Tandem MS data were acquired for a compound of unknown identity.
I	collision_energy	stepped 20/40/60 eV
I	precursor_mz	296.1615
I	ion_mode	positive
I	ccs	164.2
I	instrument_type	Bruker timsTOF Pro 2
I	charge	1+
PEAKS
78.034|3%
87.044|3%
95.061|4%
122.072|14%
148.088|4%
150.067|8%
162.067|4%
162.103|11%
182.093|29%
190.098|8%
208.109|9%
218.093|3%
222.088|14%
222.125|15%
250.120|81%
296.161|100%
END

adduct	[M+H]+
formula	C14H21N3O4
smiles	C(=O)(OC)C1CCc2nnc(C3(OCC)CCOC3)n2C1
name	methyl 3-(3-ethoxyoxolan-3-yl)-5H,6H,7H,8H-[1,2,4]triazolo[4,3-a]pyridine-6-carboxylate
